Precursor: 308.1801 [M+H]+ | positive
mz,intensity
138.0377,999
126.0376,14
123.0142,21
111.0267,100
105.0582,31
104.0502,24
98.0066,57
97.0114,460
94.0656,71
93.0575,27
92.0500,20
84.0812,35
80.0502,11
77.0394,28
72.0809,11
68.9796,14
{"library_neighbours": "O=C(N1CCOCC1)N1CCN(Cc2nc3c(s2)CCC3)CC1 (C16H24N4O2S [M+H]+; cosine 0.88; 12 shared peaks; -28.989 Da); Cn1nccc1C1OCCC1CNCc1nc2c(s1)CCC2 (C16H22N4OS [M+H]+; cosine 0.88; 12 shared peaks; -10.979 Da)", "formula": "C16H25N3OS", "fragments": "138.0377 C7H8NS+; 98.0066 C4H4NS+; 94.0656 C6H8N+", "smiles": "CC(C)C(NCc1nc2c(s1)CCC2)C(=O)N1CCCC1", "instrument": "Bruker timsTOF Pro 2", "collision_energy": "60 eV"}
